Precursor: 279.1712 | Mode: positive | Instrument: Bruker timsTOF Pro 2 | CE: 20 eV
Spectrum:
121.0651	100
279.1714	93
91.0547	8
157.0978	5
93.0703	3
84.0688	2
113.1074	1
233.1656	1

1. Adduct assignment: [M+H]+
2. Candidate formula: C15H22N2O3
3. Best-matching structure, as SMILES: COc1ccccc1CN1CCN(C(C)C(=O)O)CC1
